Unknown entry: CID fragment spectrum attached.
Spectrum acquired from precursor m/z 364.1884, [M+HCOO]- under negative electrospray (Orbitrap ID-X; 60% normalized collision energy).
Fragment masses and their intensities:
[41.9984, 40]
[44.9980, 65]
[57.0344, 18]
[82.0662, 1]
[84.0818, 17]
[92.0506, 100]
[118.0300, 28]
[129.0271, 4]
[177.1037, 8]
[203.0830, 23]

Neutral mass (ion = [M+HCOO]-): 364.1884 - 44.9982 = 319.1902 Da.
The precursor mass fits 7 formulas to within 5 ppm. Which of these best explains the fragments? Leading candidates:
C10H25N9OS -0.3 ppm, 82%
C14H26FN3O4 -1.7 ppm, 79%
C17H25N3O3 +1.9 ppm, 99%
C15H27F2N3S +2.6 ppm, 83%
C15H30NO4P -3.3 ppm, 79%
Most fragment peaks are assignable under C17H25N3O3, so it is kept (+1.9 ppm, RDBE 7).
The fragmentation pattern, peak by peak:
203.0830 C11H11N2O2-, loss of C7H15NO3
118.0300 C7H4NO-, loss of C11H22N2O4
92.0506 C6H6N-, loss of C12H20N2O5
57.0344 C3H5O-, loss of C15H21N3O4
41.9984 CNO-, loss of C17H26N2O4; cyanate
Fragment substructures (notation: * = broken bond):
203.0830 *C(=O)Nc1cccc(C(=O)NCCC)c1
92.0506 *Nc1cccc(*)c1
Confirmed: N(CCC)C(=O)c1cccc(NC(=O)N2CCOCC(C)C2)c1 (C17H25N3O3).
Stereoisomers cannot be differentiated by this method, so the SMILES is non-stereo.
